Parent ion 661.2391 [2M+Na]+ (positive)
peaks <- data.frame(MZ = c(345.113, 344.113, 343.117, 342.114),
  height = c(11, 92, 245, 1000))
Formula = C17H21NO3S
Fragments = 342.114 C17H21NNaO3S+
Instrument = Bruker timsTOF Pro 2
Collision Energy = 20/40/60 eV combined
Ccs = 258.7
